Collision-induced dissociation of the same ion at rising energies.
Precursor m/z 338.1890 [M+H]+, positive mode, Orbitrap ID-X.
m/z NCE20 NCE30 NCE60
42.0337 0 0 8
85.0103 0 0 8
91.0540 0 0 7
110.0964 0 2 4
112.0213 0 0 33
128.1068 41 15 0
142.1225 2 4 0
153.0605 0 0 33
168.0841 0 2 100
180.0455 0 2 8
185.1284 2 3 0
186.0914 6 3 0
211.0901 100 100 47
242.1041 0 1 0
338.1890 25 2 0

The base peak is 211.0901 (C10H15N2OS+) when the collision energy is low and 168.0841 (C9H14NS+) when it is high.
fragments: 211.0901 C10H15N2OS+; 168.0841 C9H14NS+; 153.0605 C8H11NS+; 128.1068 C7H14NO+; 112.0213 C5H6NS+
formula: C17H27N3O2S
smiles: CC(C)(C)c1nc(CCNC(=O)N2CCC3(CCO3)CC2)cs1
